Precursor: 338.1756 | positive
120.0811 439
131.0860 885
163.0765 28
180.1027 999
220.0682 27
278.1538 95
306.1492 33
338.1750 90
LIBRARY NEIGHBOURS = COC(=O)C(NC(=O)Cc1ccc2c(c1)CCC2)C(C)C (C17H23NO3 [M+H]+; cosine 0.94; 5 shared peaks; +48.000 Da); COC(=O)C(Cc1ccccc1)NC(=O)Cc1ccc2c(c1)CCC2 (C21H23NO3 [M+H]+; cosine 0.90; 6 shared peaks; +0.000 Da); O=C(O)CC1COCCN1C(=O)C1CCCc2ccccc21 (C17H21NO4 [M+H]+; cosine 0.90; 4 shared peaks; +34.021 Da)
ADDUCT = [M+H]+
CANDIDATE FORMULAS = C21H23NO3 (+1.6 ppm), C11H24FN7O2S (-3.9 ppm), C10H23N7O6 (-7.9 ppm), C14H28NO6P (+8.6 ppm), C19H22F3NO (+8.8 ppm); 35 CHNOPSFCl formulas within 10 ppm
FORMULA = C21H23NO3
PRECURSOR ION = C21H24NO3+
FRAGMENTS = 306.1492 C20H20NO2+, 278.1538 C19H20NO+, 180.1027 C10H14NO2+, 131.0860 C10H11+, 120.0811 C8H10N+
SMILES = COC(=O)C(Cc1ccccc1)NC(=O)C1CCCc2ccccc21
INSTRUMENT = Bruker timsTOF Pro 2
COLLISION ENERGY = 20 eV
CCS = 173.5
